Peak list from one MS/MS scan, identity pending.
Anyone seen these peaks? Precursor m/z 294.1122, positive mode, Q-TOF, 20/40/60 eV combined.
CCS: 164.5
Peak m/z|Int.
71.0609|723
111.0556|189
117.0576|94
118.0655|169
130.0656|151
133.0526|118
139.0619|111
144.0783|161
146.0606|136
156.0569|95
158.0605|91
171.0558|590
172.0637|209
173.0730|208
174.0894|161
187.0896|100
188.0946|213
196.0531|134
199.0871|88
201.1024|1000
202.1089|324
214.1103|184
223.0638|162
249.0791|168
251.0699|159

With [M+H]+ as the ion type, we get M = 294.1122 - 1.0073 = 293.1049.
Only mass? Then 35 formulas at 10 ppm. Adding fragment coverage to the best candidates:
C8H13F2N7O3 +0.4 ppm, 92%
C13H16ClN5O +2.0 ppm, 94%
C12H16N5O2P +2.6 ppm, 94%
C11H15N7OS -3.3 ppm, 90%
C11H12FN7O2 +4.3 ppm, 93%
Candidates C13H16ClN5O and C12H16N5O2P share identical fragment coverage; final call C13H16ClN5O (+2.0 ppm, RDBE 8).
My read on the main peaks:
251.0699 C11H12ClN4O+, loss of C2H5N
156.0569 C8H11ClN+, loss of C5H6N4O
146.0606 C9H8NO+, loss of C4H9ClN4
139.0619 C5H7N4O+, loss of C8H10ClN
130.0656 C9H8N+, loss of C4H9ClN4O
118.0655 C8H8N+, loss of C5H9ClN4O
117.0576 C8H7N+, loss of C5H10ClN4O
Record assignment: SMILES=N(CC)(C(=O)c1cn(CCN)nn1)c1cccc(Cl)c1; formula=C13H16ClN5O
